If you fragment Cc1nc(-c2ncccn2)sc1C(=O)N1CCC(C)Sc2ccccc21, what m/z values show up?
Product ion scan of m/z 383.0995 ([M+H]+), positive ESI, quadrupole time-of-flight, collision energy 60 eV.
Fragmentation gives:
267.071 21 C14H11N4S+
204.023 31 C9H6N3OS+
178.044 30 C8H8N3S+
177.037 21 C10H9OS+
176.029 48 C8H6N3S+
136.022 100 C7H6NS+
136.010 20 C6H4N2S+
106.041 37
Collision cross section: 185.5
